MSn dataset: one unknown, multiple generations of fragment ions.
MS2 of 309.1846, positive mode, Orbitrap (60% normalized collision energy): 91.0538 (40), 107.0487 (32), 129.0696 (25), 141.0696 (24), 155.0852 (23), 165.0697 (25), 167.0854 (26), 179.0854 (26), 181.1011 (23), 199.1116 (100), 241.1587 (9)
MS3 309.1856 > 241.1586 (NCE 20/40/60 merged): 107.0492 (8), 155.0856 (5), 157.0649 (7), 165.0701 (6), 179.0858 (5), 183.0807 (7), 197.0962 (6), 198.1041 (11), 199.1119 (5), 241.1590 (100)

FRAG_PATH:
C21H25O2+ -(C4H4O)-> C17H21O+
ADDUCT	[M+H]+
FORMULA	C21H24O2
CLASS	Estrane steroids
SMILES	C1=CC2=C3CCC(=O)C=C3CCC2C2CCC(O)(C#C)C12CC
NAME	Gestrinone
